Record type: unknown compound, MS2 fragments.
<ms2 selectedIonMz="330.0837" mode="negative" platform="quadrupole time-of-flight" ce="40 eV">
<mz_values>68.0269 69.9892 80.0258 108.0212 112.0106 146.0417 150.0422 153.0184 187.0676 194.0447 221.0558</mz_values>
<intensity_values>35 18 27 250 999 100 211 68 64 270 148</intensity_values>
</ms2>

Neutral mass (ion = [M-H]-): 330.0837 + 1.0073 = 331.0910 Da.
Elemental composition C15H14FN5OS (+2.0 ppm, RDBE 11), picked from 63 formulas within 10 ppm.
Fragment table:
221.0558 C11H10FN2S-, loss of C4H3N3O
194.0447 C10H9FNS-, loss of C5H4N4O
112.0106 C4H4N2S-, loss of C11H9FN3O
108.0212 C4H2N3O-, loss of C11H11FN2S
68.0269 C2H2N3-, loss of C13H11FN2OS
Fragment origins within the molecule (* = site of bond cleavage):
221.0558 *Nc1nc(C)c(Cc2cccc(F)c2)s1
194.0447 *c1nc(*)c(Cc2cccc(F)c2)s1
112.0106 *Nc1nc(C)c(*)s1
108.0212 *C(=O)Cn1cncn1
Taken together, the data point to Cc1nc(NC(=O)Cn2cncn2)sc1Cc1cccc(F)c1 (C15H14FN5OS).
